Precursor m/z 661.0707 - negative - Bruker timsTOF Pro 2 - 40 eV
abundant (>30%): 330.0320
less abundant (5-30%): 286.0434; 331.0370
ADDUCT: [2M-H]-
FORMULA: C12H14ClN3O4S
